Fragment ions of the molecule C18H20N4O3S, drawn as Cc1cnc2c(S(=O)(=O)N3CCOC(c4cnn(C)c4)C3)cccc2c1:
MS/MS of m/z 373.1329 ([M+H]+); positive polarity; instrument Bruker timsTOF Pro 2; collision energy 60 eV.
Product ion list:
Ion m/z;Relative [%]
80.050;15
95.060;33
105.045;17
107.061;62
109.076;36
115.054;31
119.061;15
120.056;7
121.064;14
134.071;8
136.087;100
142.065;21
